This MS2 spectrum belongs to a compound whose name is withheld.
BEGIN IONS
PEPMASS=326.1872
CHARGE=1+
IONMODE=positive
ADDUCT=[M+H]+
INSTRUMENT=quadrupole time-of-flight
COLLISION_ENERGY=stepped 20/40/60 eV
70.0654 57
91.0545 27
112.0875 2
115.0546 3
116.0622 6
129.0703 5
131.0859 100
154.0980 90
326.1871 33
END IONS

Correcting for [M+H]+, the parent compound comes out at 326.1872 - 1.0073 = 325.1799 Da.
There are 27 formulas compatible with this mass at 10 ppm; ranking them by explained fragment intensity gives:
C16H24FN3O3 -0.8 ppm, 100%
C19H23N3O2 +2.8 ppm, 100%
C12H20FN9O +7.5 ppm, 100%
C16H27N3O2S -7.6 ppm, 100%
Rather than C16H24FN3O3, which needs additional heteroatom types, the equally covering C19H23N3O2 is selected (+2.8 ppm, RDBE 10).
What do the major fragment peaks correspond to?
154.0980 C7H12N3O+, loss of C12H12O
131.0859 C10H11+, loss of C9H13N3O2
129.0703 C10H9+, loss of C9H15N3O2
116.0622 C9H8+, loss of C10H16N3O2
91.0545 C7H7+, loss of C12H17N3O2; benzyl/tropylium
70.0654 C4H8N+, loss of C15H16N2O2; pyrrolinium (proline/pyrrolidine immonium)
Which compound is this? 1-[2-(5-methyl-1,2,4-oxadiazol-3-yl)pyrrolidin-1-yl]-2-(1,2,3,4-tetrahydronaphthalen-1-yl)ethan-1-one, C19H23N3O2, SMILES Cc1nc(C2CCCN2C(=O)CC2CCCc3ccccc32)no1.
